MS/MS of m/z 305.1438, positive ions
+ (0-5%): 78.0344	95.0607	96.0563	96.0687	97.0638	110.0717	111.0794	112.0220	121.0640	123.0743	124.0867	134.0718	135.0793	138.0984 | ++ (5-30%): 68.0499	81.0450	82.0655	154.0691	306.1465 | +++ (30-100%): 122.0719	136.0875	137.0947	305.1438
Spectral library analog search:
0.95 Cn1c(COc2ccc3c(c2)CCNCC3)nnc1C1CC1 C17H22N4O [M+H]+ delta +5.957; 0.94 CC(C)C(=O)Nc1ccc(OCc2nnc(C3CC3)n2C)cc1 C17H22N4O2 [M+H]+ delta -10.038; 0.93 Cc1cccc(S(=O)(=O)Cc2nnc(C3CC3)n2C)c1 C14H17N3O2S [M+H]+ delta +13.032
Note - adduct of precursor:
[M+H]+
What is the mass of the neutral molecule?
304.1358
From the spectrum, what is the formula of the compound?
C15H20N4OS
Identify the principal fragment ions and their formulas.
154.0691 C8H12NS+; 136.0875 C7H10N3+; 122.0719 C6H8N3+; 81.0450 C4H5N2+
Annotated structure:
c1(C2CC2)nnc(Cn2c3c(sc2=O)CC(C)CC3)n1C
Name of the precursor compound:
3-[(5-cyclopropyl-4-methyl-4H-1,2,4-triazol-3-yl)methyl]-6-methyl-2,3,4,5,6,7-hexahydro-1,3-benzothiazol-2-one
Instrument:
Bruker timsTOF Pro 2
Energy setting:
stepped 20/40/60 eV
Collision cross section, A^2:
173.8
